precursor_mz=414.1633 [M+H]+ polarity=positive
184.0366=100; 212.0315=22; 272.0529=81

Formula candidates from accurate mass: C19H22F3N3O4 (-0.5 ppm), C15H24N7O5P (-3.9 ppm), C22H21F6N (-4.3 ppm); 73 CHNOPSFCl formulas within 5 ppm
What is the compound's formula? C19H22F3N3O4
Major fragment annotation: 212.0315 C10H5F3NO+, 184.0366 C9H5F3N+
List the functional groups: amide; methoxy; benzene ring; trifluoromethyl
Any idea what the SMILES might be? COCCN(CC(=O)N(C)C)C(=O)c1nc(-c2cccc(C(F)(F)F)c2)oc1C
Instrument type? Orbitrap ID-X
Energy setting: NCE 60%
